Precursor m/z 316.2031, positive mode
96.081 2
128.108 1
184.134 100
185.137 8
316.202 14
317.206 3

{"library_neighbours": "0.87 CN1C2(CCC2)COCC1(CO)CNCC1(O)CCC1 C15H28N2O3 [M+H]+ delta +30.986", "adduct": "[M+H]+", "candidate_formulas": "C18H25N3O2 (+3.6 ppm), C15H29N3O2S (-7.1 ppm), C23H25N (-9.1 ppm); 19 CHNOPSFCl formulas within 10 ppm", "formula": "C18H25N3O2", "fragments": "184.134 C10H18NO2+", "groups": "ester, methoxy, tertiary amine, benzene ring, piperidine, imidazole", "smiles": "C1(n2c(C)nc3ccccc32)CCN(CC(C)C(=O)OC)CC1", "instrument": "Bruker timsTOF Pro 2", "collision_energy": "20 eV", "ccs": "180.0"}
